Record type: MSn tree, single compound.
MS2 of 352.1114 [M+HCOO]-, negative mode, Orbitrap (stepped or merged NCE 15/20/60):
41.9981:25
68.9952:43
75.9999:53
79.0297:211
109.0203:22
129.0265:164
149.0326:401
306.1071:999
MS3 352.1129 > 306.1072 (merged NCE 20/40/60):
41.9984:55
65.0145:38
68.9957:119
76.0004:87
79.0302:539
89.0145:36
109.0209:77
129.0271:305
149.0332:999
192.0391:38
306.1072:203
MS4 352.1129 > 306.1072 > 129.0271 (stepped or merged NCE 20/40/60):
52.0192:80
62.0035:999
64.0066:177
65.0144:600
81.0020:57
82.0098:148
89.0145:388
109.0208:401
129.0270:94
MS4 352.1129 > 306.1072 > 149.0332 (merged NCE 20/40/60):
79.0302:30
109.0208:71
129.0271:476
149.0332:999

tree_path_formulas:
C13H17F3N3O5- -(CH2O2)-> C12H15F3N3O3- -(C7H12FNO3)-> C5H3F2N2-
C13H17F3N3O5- -(CH2O2)-> C12H15F3N3O3- -(C7H11NO3)-> C5H4F3N2-
Formula: C12H16F3N3O3
Smiles: Cc1c(C(=O)NC2(CCO)CCOC2)n[nH]c1C(F)(F)F
